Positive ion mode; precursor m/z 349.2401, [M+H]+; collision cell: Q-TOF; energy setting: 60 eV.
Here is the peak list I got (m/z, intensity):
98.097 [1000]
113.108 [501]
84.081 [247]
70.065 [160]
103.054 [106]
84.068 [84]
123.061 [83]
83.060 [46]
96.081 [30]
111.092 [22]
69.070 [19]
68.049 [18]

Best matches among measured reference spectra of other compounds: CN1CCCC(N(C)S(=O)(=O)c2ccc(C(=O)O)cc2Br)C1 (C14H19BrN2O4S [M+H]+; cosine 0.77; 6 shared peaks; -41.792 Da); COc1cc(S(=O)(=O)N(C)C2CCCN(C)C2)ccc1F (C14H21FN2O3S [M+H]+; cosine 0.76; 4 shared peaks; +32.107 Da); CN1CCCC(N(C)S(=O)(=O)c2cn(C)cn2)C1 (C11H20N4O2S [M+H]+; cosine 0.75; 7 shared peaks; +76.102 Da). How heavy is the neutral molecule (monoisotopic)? 348.2325. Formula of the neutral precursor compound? C19H29FN4O. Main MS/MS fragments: 113.108 C6H13N2+, 103.054 C8H7+, 98.097 C6H12N+, 84.081 C5H10N+, 70.065 C4H8N+. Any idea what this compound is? N-[2-(4-fluorophenyl)ethyl]-4-[2-(pyrrolidin-1-yl)ethyl]piperazine-1-carboxamide. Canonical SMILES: O=C(NCCc1ccc(F)cc1)N1CCN(CCN2CCCC2)CC1.
